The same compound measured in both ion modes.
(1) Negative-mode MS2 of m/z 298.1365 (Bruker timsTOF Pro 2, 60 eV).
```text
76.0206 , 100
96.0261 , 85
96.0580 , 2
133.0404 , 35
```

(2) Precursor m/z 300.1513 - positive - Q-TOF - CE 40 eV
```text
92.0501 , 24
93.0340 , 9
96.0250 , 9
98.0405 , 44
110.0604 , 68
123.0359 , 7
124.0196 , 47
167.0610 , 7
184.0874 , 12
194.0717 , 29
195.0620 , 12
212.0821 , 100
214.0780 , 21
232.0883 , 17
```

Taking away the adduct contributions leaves 299.1438 from 298.1365 as [M-H]-, 299.1440 from 300.1513 as [M+H]+.
Formula: C17H18FN3O
Fragments: from the [M-H]- precursor, 133.0404 C7H5N2O-; 96.0261 C5H3FN-
Name: N-[3-(cyclopentylamino)phenyl]-3-fluoropyridine-4-carboxamide
Smiles: n1ccc(C(=O)Nc2cccc(NC3CCCC3)c2)c(F)c1
